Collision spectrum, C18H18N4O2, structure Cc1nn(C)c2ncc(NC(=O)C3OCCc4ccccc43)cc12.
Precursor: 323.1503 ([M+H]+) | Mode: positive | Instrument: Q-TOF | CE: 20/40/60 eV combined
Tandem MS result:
m_z <- c(323.152, 295.156, 163.098, 162.091, 133.065, 105.071)
height <- c(100, 7, 13, 7, 26, 13)
CCS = 184.3
